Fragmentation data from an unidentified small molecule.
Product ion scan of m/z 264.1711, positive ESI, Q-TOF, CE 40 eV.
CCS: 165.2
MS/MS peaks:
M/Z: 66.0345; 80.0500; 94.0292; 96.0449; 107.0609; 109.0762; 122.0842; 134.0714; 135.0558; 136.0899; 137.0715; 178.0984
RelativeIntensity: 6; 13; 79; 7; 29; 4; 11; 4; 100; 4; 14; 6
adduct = [M+H]+
formula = C14H21N3O2
smiles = CCC1(C)COCCN1C(=O)c1cnc(C)nc1C
